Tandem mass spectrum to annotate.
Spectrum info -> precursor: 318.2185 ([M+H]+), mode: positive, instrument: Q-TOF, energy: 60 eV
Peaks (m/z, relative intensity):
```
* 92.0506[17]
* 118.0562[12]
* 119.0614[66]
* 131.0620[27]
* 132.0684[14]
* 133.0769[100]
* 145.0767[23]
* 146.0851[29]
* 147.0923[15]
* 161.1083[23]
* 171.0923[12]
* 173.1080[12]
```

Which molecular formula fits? C18H27N3O2. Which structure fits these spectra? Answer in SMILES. CC(NC(=O)CNc1ccccc1N1CCC(O)CC1)C1CC1.
